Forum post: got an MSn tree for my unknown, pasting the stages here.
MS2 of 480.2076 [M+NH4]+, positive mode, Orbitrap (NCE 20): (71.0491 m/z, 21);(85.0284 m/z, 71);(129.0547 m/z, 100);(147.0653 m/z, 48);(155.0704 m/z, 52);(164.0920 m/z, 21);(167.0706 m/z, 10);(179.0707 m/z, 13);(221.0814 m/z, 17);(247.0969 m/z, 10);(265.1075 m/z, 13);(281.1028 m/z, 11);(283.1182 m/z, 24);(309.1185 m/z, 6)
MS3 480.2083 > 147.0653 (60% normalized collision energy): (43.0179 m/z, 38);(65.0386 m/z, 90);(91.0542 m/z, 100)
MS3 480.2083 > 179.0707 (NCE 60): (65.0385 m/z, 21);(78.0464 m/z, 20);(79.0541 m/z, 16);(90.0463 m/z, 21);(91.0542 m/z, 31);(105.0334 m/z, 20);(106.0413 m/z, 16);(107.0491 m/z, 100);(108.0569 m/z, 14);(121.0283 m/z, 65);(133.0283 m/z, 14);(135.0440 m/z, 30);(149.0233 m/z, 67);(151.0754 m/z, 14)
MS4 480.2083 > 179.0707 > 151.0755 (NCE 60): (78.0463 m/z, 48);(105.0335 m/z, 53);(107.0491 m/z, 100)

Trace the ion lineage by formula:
C20H34NO12+ -(C14H23NO8)-> C6H11O4+
C20H34NO12+ -(C10H23NO9)-> C10H11O3+ -(CO)-> C9H11O2+
FORMULA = C20H30O12
CLASS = Carbohydrates and carbohydrate conjugates
SMILES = COc1ccc(OC2OC(COC3OC(C)C(O)C(O)C3O)C(O)C(O)C2O)cc1OC
